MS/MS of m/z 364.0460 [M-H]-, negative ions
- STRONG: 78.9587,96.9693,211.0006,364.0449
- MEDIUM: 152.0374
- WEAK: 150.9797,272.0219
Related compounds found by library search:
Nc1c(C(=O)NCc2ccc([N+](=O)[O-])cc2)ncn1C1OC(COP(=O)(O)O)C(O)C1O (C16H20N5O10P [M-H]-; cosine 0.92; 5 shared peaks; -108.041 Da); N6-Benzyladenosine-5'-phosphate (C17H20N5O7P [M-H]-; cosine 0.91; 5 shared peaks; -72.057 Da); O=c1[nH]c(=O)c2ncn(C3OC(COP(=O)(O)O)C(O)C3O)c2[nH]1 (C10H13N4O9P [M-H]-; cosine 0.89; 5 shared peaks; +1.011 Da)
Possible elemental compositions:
C11H21ClFNO5S2 (-0.3 ppm), C10H13FN5O7P (-1.1 ppm), C18H6F3N5O (+2.3 ppm); 66 CHNOPSFCl formulas within 5 ppm
From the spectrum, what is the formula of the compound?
C10H13FN5O7P
Which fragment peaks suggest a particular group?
96.9693 = dihydrogen phosphate, 78.9587 = metaphosphate
Predicted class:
Purine ribonucleotides
Candidate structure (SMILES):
Nc1nc(F)nc2c1ncn2C1OC(COP(=O)(O)O)C(O)C1O
Compound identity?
fludarabine phosphate
Instrument:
Orbitrap ID-X
CE:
NCE 20%
